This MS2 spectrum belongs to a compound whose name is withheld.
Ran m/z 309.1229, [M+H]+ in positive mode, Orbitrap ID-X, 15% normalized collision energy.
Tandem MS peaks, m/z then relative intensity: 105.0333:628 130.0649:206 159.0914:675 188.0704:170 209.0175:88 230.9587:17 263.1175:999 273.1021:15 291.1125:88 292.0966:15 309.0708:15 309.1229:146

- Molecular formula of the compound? C18H16N2O3
- What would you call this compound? N-benzoyltryptophan
- Best-matching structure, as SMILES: O=C(NC(Cc1c[nH]c2ccccc12)C(=O)O)c1ccccc1
